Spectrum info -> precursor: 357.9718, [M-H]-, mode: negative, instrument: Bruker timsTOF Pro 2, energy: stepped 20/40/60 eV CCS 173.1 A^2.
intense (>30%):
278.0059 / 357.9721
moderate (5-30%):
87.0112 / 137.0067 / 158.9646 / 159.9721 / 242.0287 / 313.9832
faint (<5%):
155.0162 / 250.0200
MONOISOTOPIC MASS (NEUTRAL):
358.9786
MolecularFormula:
C14H11Cl2NO4S
Assign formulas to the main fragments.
313.9832 C13H10Cl2NO2S-; 278.0059 C13H9ClNO2S-; 159.9721 C6H4Cl2N-; 158.9646 C6H3Cl2N-; 137.0067 C7H5OS-
Proposed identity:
2,3-dichloro-5-(2-methylbenzenesulfonamido)benzoic acid
Inferred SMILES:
Cc1ccccc1S(=O)(=O)Nc1cc(Cl)c(Cl)c(C(=O)O)c1
